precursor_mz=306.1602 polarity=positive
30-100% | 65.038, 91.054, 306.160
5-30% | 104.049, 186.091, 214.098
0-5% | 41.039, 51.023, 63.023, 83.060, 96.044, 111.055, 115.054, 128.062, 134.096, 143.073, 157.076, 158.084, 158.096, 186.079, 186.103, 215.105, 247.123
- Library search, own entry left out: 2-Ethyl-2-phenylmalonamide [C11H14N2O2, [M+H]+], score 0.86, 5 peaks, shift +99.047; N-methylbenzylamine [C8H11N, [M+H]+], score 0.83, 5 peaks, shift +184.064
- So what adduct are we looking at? [M+H]+
- Neutral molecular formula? C19H19N3O
- Identify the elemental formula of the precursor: C19H20N3O+
- Fragmentation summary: 214.098 C12H12N3O+, 104.049 C7H6N+, 91.054 C7H7+
- Which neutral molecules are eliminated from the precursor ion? C7H8 (toluene) to 214.098
- Do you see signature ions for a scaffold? 91.054 = benzyl/tropylium
- Suggested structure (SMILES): CN(Cc1ccccc1)Cc1cc(=O)nc(-c2ccccc2)[nH]1
- MS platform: Orbitrap ID-X, MSn scans merged into one pseudo-MS2
- CE: merged NCE 15/20/30/40/60
